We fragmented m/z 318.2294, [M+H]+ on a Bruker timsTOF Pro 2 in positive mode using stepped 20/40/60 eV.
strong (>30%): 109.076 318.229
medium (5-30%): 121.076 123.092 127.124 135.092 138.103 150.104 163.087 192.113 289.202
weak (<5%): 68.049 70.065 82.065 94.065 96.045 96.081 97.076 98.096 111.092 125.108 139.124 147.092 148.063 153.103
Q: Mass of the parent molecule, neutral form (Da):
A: 317.2216
Q: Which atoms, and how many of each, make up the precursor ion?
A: C17H28N5O+
Q: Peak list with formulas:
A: 289.202 C16H25N4O+; 163.087 C9H11N2O+; 150.104 C8H12N3+; 138.103 C7H12N3+; 127.124 C7H15N2+; 123.092 C7H11N2+; 121.076 C7H9N2+; 109.076 C6H9N2+
Q: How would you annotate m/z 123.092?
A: C7H11N2+
Q: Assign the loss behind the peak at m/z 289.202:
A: CH3N
Q: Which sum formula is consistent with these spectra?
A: C17H27N5O
Q: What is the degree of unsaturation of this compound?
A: 7
Q: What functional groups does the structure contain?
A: amide, secondary amine, tertiary amine, piperazine, pyrrolidine, pyrazole
Q: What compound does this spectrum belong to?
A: 1-cyclopropyl-4-[(3R,4S)-4-(1,5-dimethyl-1H-pyrazol-4-yl)pyrrolidine-3-carbonyl]piperazine
Q: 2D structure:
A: C1NCC(c2cnn(C)c2C)C1C(=O)N1CCN(C2CC2)CC1
